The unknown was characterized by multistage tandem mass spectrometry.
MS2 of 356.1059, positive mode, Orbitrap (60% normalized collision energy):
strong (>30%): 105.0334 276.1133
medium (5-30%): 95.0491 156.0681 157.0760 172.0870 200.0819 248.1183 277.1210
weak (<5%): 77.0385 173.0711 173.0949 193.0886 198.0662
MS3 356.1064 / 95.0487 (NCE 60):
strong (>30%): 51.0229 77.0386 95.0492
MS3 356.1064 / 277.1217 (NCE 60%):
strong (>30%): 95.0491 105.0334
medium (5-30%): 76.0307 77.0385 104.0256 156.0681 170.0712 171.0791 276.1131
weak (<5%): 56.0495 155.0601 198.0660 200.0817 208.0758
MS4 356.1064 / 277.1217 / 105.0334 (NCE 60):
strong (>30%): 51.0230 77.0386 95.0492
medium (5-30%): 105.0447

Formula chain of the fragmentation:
C18H18N3O3S+, minus CH3O2S gives C17H15N3O+, minus C10H10N3 gives C7H5O+
Q: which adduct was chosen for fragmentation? [M+H]+
Which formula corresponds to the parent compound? C18H17N3O3S
Write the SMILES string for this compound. Cn1ccnc1-c1cccc(NC(=O)c2ccc(S(C)(=O)=O)cc2)c1
